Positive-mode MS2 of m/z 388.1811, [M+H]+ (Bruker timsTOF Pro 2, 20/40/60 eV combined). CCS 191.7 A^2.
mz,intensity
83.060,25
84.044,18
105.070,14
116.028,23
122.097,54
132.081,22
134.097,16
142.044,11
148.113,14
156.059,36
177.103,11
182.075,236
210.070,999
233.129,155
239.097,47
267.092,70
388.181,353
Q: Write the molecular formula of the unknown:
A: C19H25N5O2S
Q: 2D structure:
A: C=CCn1c(C)nnc1SC(C)C(=O)NCC(=O)Nc1c(C)cccc1C
